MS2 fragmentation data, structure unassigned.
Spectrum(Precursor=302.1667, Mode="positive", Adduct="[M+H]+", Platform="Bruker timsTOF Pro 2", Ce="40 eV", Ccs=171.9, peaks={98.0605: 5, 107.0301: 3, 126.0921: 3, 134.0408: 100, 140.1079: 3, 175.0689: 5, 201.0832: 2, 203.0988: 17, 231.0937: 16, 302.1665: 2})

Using [M+H]+, the arithmetic 302.1667 - 1.0073 gives 301.1594 Da for M.
21 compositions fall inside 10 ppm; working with C17H20FN3O (+1.3 ppm; RDBE 9).
Taking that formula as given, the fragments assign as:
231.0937 C13H12FN2O+, loss of pyrrolidine (C4H9N)
203.0988 C12H12FN2+, loss of C5H9NO
175.0689 C10H8FN2+, loss of C7H13NO
140.1079 C8H14NO+, loss of C9H7FN2
134.0408 C8H5FN+, loss of C9H16N2O
107.0301 C7H4F+, loss of C10H17N3O
98.0605 C5H8NO+, loss of C12H13FN2
Product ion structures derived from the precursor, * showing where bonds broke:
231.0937 *C(=O)C1CCN(Cc2ccc(F)cc2C#N)C1
203.0988 *C1CCN(Cc2ccc(F)cc2C#N)C1
134.0408 *Cc1ccc(F)cc1C#N
107.0301 *Cc1ccc(F)cc1*
The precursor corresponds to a C17H20FN3O species with structure N#Cc1cc(F)ccc1CN1CCC(C(=O)N2CCCC2)C1.
